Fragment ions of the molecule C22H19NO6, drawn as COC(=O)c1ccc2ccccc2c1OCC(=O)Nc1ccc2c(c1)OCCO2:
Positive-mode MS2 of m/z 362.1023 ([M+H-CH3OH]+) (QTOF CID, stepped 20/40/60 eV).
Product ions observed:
80.049 3 C5H6N+
92.050 4 C6H6N+
93.033 4 C6H5O+
104.049 3 C7H6N+
108.044 10 C6H6NO+
120.045 3 C7H6NO+
132.044 3 C8H6NO+
136.039 9 C7H6NO2+
136.052 9 C8H8O2+
137.060 14 C8H9O2+
149.059 5
150.056 7 C8H8NO2+
164.071 100 C9H10NO2+
171.044 11 C11H7O2+
185.060 6 C12H9O2+
190.050 7 C10H8NO3+
192.066 23 C10H10NO3+
318.112 18 C20H16NO3+
334.107 42 C20H16NO4+
362.102 21 C21H16NO5+
Ion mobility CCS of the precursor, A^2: 185.9
